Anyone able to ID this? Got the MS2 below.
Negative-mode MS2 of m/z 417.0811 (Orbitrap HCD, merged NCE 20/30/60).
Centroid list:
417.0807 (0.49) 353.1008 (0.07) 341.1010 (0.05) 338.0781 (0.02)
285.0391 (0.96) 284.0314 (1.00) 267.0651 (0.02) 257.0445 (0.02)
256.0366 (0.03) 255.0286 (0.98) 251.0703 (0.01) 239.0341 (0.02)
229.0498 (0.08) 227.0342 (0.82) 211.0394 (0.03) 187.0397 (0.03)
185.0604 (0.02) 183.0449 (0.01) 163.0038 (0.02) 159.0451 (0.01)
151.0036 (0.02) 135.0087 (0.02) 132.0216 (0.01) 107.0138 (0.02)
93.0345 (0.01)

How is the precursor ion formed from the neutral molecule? [M-H]-
Characteristic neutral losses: C5H8O4 (an anhydropentose) to 285.0391
Proposed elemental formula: C20H18O10
Inferred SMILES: c1(O)cc(O)cc2oc(-c3ccc(O)cc3)c(OC3OC(CO)C(O)C3O)c(=O)c12
Assigned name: Juglanin
What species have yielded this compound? Rosa gallica, Polygonum aviculare, Phlebodium decumanum and 24 more
